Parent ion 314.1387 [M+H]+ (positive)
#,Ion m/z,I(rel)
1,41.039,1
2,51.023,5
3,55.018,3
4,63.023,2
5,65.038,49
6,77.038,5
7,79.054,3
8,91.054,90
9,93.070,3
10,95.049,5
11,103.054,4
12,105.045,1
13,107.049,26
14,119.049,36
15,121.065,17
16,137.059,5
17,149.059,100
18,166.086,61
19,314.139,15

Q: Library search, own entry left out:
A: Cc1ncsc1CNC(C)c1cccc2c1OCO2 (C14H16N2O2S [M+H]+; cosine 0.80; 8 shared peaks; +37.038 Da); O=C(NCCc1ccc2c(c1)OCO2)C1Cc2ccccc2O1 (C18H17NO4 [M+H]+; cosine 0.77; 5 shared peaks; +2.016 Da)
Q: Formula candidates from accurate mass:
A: C18H19NO4 (0.0 ppm), C11H19N7O2S (-2.1 ppm), C12H25Cl2N3O2 (-3.1 ppm), C13H28ClNOS2 (+4.3 ppm); 20 CHNOPSFCl formulas within 5 ppm
Q: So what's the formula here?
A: C18H19NO4
Q: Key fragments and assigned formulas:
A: 166.086 C9H12NO2+, 149.059 C9H9O2+, 119.049 C8H7O+, 91.054 C7H7+, 65.038 C5H5+
Q: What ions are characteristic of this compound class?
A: 107.049 = hydroxybenzyl; 91.054 = benzyl/tropylium; 77.038 = phenyl
Q: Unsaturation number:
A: 10
Q: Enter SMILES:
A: O=C(NCCc1ccc2c(c1)OCO2)c1ccccc1CCO
Q: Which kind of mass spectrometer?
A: Orbitrap ID-X, MSn scans merged into one pseudo-MS2
Q: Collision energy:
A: stepped or merged NCE 20/30/40/60
